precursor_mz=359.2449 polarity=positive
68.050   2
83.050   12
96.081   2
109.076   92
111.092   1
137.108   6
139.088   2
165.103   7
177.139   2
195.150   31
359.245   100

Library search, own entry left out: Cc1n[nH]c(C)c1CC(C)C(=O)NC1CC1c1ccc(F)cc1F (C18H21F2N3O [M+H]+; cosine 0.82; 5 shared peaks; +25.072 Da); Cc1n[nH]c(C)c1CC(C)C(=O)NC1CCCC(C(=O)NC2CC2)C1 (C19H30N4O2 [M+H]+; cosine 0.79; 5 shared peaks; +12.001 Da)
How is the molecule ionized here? [M+H]+
Give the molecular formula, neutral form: C20H30N4O2
Fragment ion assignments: 195.150 C11H19N2O+, 109.076 C6H9N2+, 83.050 C5H7O+
Annotation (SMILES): Cc1n[nH]c(C)c1CC(C)C(=O)N1C2CCC1CN(C(=O)C1(C)CC1)C2
Instrument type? Bruker timsTOF Pro 2
Energy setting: 20/40/60 eV combined
Collision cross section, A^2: 179.8
